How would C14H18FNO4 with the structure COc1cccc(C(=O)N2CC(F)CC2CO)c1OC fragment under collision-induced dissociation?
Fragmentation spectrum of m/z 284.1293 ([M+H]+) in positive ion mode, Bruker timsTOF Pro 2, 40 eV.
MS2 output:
77.039 108 C6H5+
79.055 24 C6H7+
102.072 31 C5H9FN+
109.065 26 C7H9O+
121.029 168 C7H5O2+
122.036 655 C7H6O2+
150.032 190
165.055 999 C9H9O3+
Ion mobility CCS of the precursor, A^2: 160.9
